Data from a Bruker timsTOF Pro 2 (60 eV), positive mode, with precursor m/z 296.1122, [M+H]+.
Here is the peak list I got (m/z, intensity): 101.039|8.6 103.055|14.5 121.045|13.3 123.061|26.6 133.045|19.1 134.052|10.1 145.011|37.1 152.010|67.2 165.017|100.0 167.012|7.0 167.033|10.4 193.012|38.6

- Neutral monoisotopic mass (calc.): 295.1042
- State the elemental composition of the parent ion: C15H19FNO2S+
- Which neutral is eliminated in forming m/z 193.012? C5H13NO
- Which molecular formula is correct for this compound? C15H18FNO2S
- Structure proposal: Cc1c(C(=O)NC(C)(C)CCO)sc2cccc(F)c12
- So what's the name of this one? 4-fluoro-N-(4-hydroxy-2-methylbutan-2-yl)-3-methyl-1-benzothiophene-2-carboxamide
